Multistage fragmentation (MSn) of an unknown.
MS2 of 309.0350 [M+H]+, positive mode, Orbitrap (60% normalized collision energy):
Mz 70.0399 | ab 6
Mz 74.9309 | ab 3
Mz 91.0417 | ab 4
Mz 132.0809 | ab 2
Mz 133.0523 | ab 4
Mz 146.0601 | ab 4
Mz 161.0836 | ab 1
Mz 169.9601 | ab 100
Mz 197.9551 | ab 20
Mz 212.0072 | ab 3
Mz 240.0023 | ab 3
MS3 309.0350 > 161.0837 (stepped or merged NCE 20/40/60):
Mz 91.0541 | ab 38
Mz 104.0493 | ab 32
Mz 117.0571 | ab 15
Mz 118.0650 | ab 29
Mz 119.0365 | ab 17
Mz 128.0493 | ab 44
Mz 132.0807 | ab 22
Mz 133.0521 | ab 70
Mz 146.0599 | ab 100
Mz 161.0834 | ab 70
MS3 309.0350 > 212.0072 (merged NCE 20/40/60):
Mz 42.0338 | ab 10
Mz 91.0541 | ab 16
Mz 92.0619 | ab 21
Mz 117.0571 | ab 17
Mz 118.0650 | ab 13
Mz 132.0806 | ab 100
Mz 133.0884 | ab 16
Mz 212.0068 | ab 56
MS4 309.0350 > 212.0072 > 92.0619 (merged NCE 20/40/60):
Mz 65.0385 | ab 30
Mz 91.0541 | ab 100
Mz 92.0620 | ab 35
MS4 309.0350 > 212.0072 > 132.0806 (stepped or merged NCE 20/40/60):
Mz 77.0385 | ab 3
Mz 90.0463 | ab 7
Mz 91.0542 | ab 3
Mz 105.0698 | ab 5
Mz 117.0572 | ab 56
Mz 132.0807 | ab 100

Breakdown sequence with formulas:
C12H14BrN4O+ -(C2H3BrN3)-> C10H11NO+
C12H14BrN4O+ -(C3H3N3O)-> C9H11BrN+ -(BrH)-> C9H10N+
1. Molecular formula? C12H13BrN4O
2. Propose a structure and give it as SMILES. CC(Cn1cncn1)C(=O)Nc1ccc(Br)cc1
